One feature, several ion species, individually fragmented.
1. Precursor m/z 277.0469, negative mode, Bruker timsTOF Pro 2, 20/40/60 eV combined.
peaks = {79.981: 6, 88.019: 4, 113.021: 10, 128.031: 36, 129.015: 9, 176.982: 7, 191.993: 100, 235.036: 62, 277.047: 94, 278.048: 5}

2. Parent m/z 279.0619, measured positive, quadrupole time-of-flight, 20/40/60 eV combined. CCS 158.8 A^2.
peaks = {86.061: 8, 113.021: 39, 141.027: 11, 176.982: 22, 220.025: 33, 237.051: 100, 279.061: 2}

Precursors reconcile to 278.0542 from 277.0469 as [M-H]-, 278.0546 from 279.0619 as [M+H]+.
Question: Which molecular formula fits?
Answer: C10H12F2N2O3S
Question: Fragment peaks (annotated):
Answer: from the [M-H]- precursor, 235.036 C8H9F2N2O2S-, 191.993 C6H4F2NO2S-, 176.982 C6H3F2O2S-, 113.021 C6H3F2-, 79.981 H2NO2S-
Question: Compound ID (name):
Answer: N-[2-(3,4-difluorobenzenesulfonamido)ethyl]acetamide
Question: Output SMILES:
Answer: CC(=O)NCCNS(=O)(=O)c1ccc(F)c(F)c1
